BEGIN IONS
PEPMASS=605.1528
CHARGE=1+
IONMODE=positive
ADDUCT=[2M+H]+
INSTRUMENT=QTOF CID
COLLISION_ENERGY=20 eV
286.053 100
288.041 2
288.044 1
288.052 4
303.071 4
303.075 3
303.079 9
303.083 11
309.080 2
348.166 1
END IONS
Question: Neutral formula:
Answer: C15H14N2O3S
Question: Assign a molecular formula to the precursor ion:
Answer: C30H29N4O6S2+
Question: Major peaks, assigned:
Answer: 286.053 C15H12NO3S+
Question: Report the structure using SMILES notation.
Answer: c1cc(S(C)=O)ccc1C(=O)Nc1ccccc1C(N)=O
